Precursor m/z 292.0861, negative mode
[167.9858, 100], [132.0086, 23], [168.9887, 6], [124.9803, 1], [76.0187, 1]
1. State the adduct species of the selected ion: [M-H]-
2. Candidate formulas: C14H16ClN3O2 (+0.9 ppm), C12H21ClNO3P (-4.7 ppm), C7H13ClFN9O (+6.2 ppm); 38 CHNOPSFCl formulas within 10 ppm
3. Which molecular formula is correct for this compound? C14H16ClN3O2
4. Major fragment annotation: 167.9858 C7H3ClNO2-, 132.0086 C7H2NO2-
5. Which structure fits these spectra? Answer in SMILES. CC(C)c1cc(C(=O)Nc2ccc(Cl)cc2O)n(C)n1
6. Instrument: Bruker timsTOF Pro 2
7. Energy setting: 40 eV
8. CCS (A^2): 171.5
